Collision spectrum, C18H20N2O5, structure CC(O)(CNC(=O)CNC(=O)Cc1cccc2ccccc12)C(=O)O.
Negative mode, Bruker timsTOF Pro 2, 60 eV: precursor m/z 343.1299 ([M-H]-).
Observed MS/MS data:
(72.0449, 0.18)
(87.0560, 0.13)
(97.0396, 0.03)
(99.0208, 0.05)
(100.0392, 0.08)
(113.0368, 0.03)
(118.0502, 0.33)
(129.0670, 0.46)
(141.0711, 1.00)
CCS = 180.8
